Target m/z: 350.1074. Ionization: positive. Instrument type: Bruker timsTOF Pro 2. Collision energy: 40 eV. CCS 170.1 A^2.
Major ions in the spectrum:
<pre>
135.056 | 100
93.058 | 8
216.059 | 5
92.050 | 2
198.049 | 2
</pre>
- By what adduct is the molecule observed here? [M+H]+
- What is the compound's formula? C17H17ClFN3O2
- Candidate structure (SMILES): O=C(NCc1cccnc1)N1CCOC(c2ccc(F)c(Cl)c2)C1
